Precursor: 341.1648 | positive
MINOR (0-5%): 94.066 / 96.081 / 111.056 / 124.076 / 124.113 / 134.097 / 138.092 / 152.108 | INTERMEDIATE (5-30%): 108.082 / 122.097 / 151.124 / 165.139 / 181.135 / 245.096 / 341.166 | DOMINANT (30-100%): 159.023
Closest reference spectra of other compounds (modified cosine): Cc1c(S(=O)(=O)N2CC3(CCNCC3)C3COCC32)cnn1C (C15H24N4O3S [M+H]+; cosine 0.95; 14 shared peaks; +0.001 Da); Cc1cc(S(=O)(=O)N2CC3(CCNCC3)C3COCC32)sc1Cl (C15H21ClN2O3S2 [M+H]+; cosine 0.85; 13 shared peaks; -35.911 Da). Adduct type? [M+H]+. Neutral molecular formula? C15H24N4O3S. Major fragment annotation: 245.096 C10H17N2O3S+; 181.135 C10H17N2O+; 165.139 C10H17N2+; 151.124 C9H15N2+; 122.097 C8H12N+. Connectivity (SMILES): Cn1cc(S(=O)(=O)N2CC3(CCNCC3)C3COCC32)c(C)n1. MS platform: Bruker timsTOF Pro 2. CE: 40 eV. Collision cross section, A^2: 184.7.
